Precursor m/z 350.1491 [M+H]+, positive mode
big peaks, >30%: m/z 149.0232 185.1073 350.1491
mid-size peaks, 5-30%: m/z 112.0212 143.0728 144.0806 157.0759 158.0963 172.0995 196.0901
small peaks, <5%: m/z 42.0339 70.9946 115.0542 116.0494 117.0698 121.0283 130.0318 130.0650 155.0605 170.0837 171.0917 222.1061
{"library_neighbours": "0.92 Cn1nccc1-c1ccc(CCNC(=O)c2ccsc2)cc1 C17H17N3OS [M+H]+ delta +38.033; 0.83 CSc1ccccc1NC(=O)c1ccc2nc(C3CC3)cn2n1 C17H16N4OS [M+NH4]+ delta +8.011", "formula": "C20H19N3O3", "fragments": "185.1073 C12H13N2+; 172.0995 C11H12N2+; 171.0917 C11H11N2+; 157.0759 C10H9N2+; 149.0232 C8H5O3+", "smiles": "Cn1nccc1-c1ccc(CCNC(=O)c2ccc3c(c2)OCO3)cc1", "name": "N-{2-[4-(1-methyl-1H-pyrazol-5-yl)phenyl]ethyl}-2H-1,3-benzodioxole-5-carboxamide", "instrument": "Orbitrap ID-X", "collision_energy": "stepped or merged NCE 20/45/60"}
